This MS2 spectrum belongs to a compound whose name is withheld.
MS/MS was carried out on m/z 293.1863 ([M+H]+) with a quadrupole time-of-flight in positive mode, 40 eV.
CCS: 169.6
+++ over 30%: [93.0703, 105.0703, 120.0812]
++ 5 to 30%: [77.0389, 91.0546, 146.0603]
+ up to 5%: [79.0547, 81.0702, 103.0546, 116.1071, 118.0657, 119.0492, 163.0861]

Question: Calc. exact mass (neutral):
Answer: 292.1787
Question: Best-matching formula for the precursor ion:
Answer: C16H25N2O3+
Question: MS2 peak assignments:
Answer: 146.0603 C9H8NO+, 120.0812 C8H10N+, 105.0703 C8H9+, 93.0703 C7H9+, 91.0546 C7H7+, 81.0702 C6H9+, 79.0547 C6H7+, 77.0389 C6H5+
Question: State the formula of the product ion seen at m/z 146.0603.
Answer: C9H8NO+
Question: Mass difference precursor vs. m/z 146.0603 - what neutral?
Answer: C7H17NO2
Question: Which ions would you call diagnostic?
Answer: 91.0546 = benzyl/tropylium; 77.0389 = phenyl
Question: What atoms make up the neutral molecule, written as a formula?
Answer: C16H24N2O3
Question: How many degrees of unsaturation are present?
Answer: 6
Question: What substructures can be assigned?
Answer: methoxy; urea; benzene ring
Question: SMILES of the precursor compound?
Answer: COCc1ccccc1CNC(=O)NC1CCOC(C)C1
